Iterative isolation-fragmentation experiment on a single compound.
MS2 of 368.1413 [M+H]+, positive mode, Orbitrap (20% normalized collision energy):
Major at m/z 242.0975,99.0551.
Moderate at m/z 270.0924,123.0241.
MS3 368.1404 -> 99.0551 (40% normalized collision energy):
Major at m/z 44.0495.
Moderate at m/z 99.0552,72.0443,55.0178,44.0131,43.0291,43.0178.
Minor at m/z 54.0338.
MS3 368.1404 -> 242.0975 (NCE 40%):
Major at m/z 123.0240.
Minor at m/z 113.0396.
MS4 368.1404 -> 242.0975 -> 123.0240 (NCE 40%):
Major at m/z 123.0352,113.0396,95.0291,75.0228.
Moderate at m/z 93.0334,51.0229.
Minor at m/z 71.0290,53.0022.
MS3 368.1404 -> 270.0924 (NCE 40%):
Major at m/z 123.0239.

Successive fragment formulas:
C20H19FN3O3+ -(C16H12FNO2)-> C4H7N2O+
C20H19FN3O3+ -(C5H6N2O2)-> C15H13FNO+ -(C8H9N)-> C7H4FO+
C20H19FN3O3+ -(C4H6N2O)-> C16H13FNO2+
Question: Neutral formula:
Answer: C20H18FN3O3
Question: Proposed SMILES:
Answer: Cc1cc(NC(=O)C(Cc2ccccc2)NC(=O)c2cccc(F)c2)no1
